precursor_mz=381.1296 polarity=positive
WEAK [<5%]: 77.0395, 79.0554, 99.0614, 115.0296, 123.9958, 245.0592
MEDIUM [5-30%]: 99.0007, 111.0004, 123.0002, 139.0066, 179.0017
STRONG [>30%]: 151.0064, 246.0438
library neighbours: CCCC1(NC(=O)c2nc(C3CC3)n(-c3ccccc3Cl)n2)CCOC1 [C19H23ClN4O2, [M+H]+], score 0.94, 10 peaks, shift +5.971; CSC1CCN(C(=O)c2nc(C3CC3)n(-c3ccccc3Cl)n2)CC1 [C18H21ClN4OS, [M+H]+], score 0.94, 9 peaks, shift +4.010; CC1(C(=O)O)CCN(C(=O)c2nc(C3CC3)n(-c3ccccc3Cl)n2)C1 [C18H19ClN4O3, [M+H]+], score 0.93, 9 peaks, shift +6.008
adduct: [M+H]+
neutral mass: 380.1215
formula: C18H19ClF2N4O
precursor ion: C18H20ClF2N4O+
fragments: 246.0438 C12H9ClN3O+, 99.0614 C6H8F+
smiles: O=C(NC1CCC(F)(F)CC1)c1nc(C2CC2)n(-c2ccccc2Cl)n1
instrument: Bruker timsTOF Pro 2
collision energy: 60 eV
ccs: 195.3
